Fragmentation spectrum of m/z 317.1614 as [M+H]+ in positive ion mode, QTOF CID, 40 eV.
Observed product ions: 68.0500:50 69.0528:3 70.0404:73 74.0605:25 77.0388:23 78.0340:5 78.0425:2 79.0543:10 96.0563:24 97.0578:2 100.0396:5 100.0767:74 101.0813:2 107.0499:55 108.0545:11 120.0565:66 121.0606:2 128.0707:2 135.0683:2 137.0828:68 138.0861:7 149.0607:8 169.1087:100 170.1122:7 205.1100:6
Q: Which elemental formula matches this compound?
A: C16H20N4O3
Q: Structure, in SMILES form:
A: COC1CC(c2ncn[nH]2)N(C(=O)CCOc2ccccc2)C1
